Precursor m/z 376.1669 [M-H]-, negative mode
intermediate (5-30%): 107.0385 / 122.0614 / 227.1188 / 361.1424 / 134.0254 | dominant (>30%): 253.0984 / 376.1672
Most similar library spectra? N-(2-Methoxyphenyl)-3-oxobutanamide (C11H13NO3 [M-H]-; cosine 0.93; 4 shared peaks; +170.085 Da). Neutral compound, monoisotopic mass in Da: 377.1739. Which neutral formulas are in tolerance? C15H28F4NO3P (-0.3 ppm), C22H23N3O3 (+0.6 ppm), C12H21F2N9O3 (+1.7 ppm), C12H29F2N5O2S2 (+2.9 ppm), C13H28N7O2PS (-5.6 ppm); 71 CHNOPSFCl formulas within 10 ppm. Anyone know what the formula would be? C22H23N3O3. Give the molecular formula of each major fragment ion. 253.0984 C15H13N2O2-, 122.0614 C7H8NO-, 107.0385 C6H5NO-. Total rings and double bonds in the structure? 13. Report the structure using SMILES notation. COc1ccc(NC(=O)C2CCCN2C(=O)c2cn(C)c3ccccc23)cc1. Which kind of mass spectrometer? Bruker timsTOF Pro 2. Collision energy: 20 eV. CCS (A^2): 198.2.
